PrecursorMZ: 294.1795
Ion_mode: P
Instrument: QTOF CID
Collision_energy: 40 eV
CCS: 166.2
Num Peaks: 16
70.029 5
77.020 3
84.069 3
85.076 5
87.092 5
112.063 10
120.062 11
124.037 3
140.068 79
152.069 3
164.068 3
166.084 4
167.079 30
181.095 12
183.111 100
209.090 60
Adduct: [M+H]+
Formula: C13H22F3N3O
Smiles: CC(N1CCN(C(=O)NCCC2CC2)CC1)C(F)(F)F
